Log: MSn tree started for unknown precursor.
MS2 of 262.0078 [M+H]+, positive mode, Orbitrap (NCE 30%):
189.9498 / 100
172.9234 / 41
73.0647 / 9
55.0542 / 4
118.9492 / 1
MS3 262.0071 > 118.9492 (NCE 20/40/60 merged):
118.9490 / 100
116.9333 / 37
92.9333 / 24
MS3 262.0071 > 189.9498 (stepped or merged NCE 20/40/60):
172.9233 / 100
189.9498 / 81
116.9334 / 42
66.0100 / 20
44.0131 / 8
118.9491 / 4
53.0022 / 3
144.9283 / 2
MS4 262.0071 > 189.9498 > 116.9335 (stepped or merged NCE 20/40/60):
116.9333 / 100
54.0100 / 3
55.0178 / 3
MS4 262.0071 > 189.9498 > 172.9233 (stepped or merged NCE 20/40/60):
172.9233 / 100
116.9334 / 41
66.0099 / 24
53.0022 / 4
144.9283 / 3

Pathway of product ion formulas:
C9H13BrNO3+ -(C6H9NO3)-> C3H4Br+
C9H13BrNO3+ -(C4H8O)-> C5H5BrNO2+ -(C2H3NO2)-> C3H2Br+
C9H13BrNO3+ -(C4H8O)-> C5H5BrNO2+ -(H3N)-> C5H2BrO2+
1. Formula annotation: C9H12BrNO3
2. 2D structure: CC(C)(CO)NC(=O)c1ccc(Br)o1
